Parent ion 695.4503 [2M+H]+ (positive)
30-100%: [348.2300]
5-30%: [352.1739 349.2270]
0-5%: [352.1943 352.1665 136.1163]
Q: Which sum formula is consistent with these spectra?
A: C19H29N3O3
Q: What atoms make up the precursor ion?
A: C38H59N6O6+
Q: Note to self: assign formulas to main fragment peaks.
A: 348.2300 C19H30N3O3+
Q: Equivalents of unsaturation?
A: 7
Q: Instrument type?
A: Bruker timsTOF Pro 2
Q: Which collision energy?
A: 20 eV
Q: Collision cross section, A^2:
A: 272.5
